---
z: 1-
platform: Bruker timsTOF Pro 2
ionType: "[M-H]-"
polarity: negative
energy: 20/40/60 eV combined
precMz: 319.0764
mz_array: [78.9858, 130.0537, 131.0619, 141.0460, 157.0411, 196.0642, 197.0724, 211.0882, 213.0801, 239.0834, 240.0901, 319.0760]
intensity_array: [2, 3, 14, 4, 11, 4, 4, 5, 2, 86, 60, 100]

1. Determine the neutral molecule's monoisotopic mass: 320.0831
2. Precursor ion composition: C15H15N2O4S-
3. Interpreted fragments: 240.0901 C14H12N2O2-, 239.0834 C14H11N2O2-, 211.0882 C13H11N2O-, 197.0724 C12H9N2O-, 157.0411 C9H5N2O-, 141.0460 C9H5N2-, 131.0619 C8H7N2-
4. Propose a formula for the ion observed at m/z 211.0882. C13H11N2O-
5. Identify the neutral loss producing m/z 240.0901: CH3O2S
6. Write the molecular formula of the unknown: C15H16N2O4S
7. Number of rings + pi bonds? 9
8. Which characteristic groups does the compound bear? amide; aniline nitrogen; sulfonamide; benzene ring; furan
9. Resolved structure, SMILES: Cc1occc1C(=O)Nc1cccc2c1CCN2S(C)(=O)=O
